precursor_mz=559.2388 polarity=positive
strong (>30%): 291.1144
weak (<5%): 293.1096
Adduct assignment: [2M+Na]+
Proposed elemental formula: C13H20N2O2S
Instrument: Bruker timsTOF Pro 2
Which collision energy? 40 eV
Collision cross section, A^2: 253.7
